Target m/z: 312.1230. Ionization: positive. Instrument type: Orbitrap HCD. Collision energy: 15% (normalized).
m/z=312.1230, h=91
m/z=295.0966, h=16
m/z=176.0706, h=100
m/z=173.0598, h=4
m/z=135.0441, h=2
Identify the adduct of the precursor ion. [M+H]+. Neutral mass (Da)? 311.1158. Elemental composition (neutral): C18H17NO4. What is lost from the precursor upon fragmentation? H3N (ammonia) to 295.0966. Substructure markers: 135.0441 = methylenedioxybenzyl or methoxybenzoyl. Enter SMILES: c1cc2c(cc1CC1NCCc3cc4c(cc31)OCO4)OCO2.
